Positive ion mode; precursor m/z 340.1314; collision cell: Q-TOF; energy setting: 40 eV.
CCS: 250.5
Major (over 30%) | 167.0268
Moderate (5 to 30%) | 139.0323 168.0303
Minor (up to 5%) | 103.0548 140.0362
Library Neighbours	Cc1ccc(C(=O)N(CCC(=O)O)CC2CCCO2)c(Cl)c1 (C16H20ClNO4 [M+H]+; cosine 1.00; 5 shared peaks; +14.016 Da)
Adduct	[M+H]+
Formula	C17H22ClNO4
Fragments	167.0268 C9H8ClO+; 139.0323 C8H8Cl+; 103.0548 C8H7+
Smiles	Cc1cc(Cl)c(C(=O)N(CCC(=O)O)C2CCOCC2)cc1C
